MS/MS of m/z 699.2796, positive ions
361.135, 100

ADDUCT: [2M+Na]+
FORMULA: C17H20F2N2O3
INSTRUMENT: Bruker timsTOF Pro 2
COLLISION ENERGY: 20 eV
CCS: 244.3
